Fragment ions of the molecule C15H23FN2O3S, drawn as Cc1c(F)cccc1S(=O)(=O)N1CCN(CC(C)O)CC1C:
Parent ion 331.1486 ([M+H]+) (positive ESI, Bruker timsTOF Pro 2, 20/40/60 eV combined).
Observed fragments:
331.1490;100%, 113.1076;55%, 98.0848;16%, 84.0812;10%, 313.1386;7%, 102.0917;5%, 70.0656;5%, 72.0814;3%, 140.1310;3%, 109.0452;3%
Collision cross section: 174.6
